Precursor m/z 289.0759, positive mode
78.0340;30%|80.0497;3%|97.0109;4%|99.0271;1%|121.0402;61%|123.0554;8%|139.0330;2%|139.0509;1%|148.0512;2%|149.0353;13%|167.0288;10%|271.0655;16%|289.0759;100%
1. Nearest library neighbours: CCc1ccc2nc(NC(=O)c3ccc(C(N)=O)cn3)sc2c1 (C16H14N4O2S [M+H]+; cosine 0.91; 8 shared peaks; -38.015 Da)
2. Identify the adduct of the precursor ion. [M+H]+
3. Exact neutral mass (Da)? 288.0681
4. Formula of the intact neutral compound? C13H12N4O2S
5. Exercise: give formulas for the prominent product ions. 271.0655 C13H11N4OS+, 167.0288 C7H7N2OS+, 149.0353 C7H5N2O2+, 121.0402 C6H5N2O+, 78.0340 C5H4N+
6. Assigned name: N2-{4H,5H,6H-cyclopenta[d][1,3]thiazol-2-yl}pyridine-2,5-dicarboxamide
7. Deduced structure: NC(=O)c1ccc(C(=O)Nc2nc3c(s2)CCC3)nc1
8. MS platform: Bruker timsTOF Pro 2
9. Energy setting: stepped 20/40/60 eV
10. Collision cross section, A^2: 167.6
